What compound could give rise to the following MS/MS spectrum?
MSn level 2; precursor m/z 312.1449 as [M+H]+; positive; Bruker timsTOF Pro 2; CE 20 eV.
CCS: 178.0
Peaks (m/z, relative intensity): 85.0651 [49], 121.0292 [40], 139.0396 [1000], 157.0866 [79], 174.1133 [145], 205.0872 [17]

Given [M+H]+, one obtains M = 312.1449 - 1.0073 = 311.1376 Da.
24 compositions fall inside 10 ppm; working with C15H21NO6 (+2.4 ppm; RDBE 6).
Assign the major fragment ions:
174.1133 C8H16NO3+, loss of C7H6O3
157.0866 C8H13O3+, loss of C7H9NO3
139.0396 C7H7O3+, loss of C8H15NO3
121.0292 C7H5O2+, loss of C8H17NO4
85.0651 C5H9O+, loss of C10H13NO5
Answer: C15H21NO6, Cc1oc(CNC(=O)CCOCC2CCCO2)cc1C(=O)O
